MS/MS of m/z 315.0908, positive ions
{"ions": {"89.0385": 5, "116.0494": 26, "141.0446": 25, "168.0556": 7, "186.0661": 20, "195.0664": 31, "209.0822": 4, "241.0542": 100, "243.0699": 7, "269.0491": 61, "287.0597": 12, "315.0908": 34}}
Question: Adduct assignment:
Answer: [M+H]+
Question: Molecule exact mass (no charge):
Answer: 314.0837
Question: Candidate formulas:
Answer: C15H14N4O2S (-0.7 ppm), C7H16ClFN8OS (-1.6 ppm), C10H17F2N2O5P (-2.5 ppm); 30 CHNOPSFCl formulas within 5 ppm
Question: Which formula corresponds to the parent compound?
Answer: C15H14N4O2S
Question: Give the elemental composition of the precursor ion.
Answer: C15H15N4O2S+
Question: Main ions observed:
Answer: 287.0597 C13H11N4O2S+; 269.0491 C13H9N4OS+; 243.0699 C12H11N4S+; 241.0542 C12H9N4S+; 195.0664 C11H7N4+
Question: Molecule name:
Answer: ethyl 2-({1-phenyl-1H-pyrazolo[3,4-d]pyrimidin-4-yl}sulfanyl)acetate
Question: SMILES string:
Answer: CCOC(=O)CSc1ncnc2c1cnn2-c1ccccc1
Question: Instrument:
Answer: Orbitrap ID-X, MSn scans merged into one pseudo-MS2
Question: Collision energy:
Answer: stepped or merged NCE 20/30/40/60
